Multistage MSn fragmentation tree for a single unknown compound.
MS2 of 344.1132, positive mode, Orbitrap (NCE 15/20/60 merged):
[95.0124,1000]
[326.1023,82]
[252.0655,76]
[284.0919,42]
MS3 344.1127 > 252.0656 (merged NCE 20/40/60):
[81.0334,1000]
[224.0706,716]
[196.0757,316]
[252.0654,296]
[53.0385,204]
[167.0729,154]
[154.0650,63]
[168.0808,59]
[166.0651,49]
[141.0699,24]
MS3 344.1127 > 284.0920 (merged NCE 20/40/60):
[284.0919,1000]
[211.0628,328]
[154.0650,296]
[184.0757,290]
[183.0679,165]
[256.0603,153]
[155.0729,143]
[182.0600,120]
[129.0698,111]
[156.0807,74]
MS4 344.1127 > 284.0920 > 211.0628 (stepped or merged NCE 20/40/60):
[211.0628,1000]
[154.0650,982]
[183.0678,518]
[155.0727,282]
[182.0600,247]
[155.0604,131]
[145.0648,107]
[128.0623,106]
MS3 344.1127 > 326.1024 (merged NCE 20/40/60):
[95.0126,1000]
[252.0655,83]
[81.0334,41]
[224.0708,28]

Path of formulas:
C18H18NO6+ -(C3H8O3)-> C15H10NO3+
C18H18NO6+ -(C2H4O2)-> C16H14NO4+ -(C3H5O2)-> C13H9NO2+
C18H18NO6+ -(H2O)-> C18H16NO5+
1. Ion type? [M+H]+
2. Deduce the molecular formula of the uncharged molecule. C18H17NO6
3. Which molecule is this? ethyl {3-[2-(furan-2-yl)-2-oxoethyl]-3-hydroxy-2-oxo-2,3-dihydro-1H-indol-1-yl}acetate
4. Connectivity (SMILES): CCOC(=O)CN1C(=O)C(O)(CC(=O)c2ccco2)c2ccccc21
